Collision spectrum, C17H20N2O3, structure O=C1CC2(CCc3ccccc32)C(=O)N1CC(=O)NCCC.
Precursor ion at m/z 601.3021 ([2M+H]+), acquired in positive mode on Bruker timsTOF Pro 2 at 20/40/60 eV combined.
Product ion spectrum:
- above 30% of base peak: 301.1561
- 5-30%: 157.0655, 186.0922, 214.0869, 242.0816
- below 5%: 129.0708, 143.0871, 241.0978
CCS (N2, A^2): 232.7
